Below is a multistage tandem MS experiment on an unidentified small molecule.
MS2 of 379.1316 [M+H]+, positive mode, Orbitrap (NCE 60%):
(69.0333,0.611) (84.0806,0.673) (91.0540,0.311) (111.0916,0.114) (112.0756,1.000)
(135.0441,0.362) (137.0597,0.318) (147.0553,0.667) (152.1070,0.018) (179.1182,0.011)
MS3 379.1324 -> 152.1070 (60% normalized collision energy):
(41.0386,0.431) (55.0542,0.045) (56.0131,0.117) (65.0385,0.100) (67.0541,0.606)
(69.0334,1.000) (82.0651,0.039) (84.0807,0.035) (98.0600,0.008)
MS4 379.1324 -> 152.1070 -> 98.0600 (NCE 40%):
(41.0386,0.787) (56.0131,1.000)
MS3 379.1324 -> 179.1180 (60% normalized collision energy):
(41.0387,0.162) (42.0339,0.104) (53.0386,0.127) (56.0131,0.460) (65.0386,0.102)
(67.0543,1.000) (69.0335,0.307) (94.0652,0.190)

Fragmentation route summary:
C18H23N2O5S+ -(C9H9NO4S)-> C9H14NO+ -(C4H6)-> C5H8NO+
C18H23N2O5S+ -(C8H8O4S)-> C10H15N2O+
- State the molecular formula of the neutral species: C18H22N2O5S
- Give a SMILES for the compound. O=C(NS(=O)(=O)c1ccc2c(c1)CCO2)C1CCN(C(=O)C2CC2)CC1
